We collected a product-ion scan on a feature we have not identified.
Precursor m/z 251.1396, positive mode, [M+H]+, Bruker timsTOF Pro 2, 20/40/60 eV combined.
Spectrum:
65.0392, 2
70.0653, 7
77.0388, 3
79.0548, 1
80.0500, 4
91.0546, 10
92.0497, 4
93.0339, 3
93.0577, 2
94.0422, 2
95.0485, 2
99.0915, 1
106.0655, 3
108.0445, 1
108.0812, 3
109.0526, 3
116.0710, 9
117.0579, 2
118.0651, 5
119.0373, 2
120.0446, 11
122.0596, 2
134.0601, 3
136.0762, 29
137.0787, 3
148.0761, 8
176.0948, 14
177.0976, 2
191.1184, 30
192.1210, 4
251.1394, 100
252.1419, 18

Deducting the [M+H]+ adduct from the precursor gives 251.1396 - 1.0073 = 250.1323 Da.
The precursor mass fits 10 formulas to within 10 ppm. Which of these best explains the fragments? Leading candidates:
C10H19FN2O4 -2.2 ppm, 8%
C13H18N2O3 +2.3 ppm, 79%
C11H20F2N2S +3.2 ppm, 9%
C7H19N6O2P +6.4 ppm, 65%
C11H15FN6 -7.6 ppm, 23%
The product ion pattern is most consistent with C13H18N2O3 (mass error +2.3 ppm, RDBE 6).
What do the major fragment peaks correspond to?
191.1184 C11H15N2O+, loss of C2H4O2
176.0948 C10H12N2O+, loss of C3H7O2
148.0761 C9H10NO+, loss of C4H9NO2
136.0762 C8H10NO+, loss of C5H9NO2
120.0446 C7H6NO+, loss of C6H13NO2
116.0710 C5H10NO2+, loss of C8H9NO
70.0653 C4H8N+, loss of C9H11NO3
For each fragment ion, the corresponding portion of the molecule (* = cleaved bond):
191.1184 *CN1CCN(c2ccccc2O)CC1
176.0948 *N1CCN(c2ccccc2O)CC1
Best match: COC(=O)CN1CCN(c2ccccc2O)CC1 [C13H18N2O3]
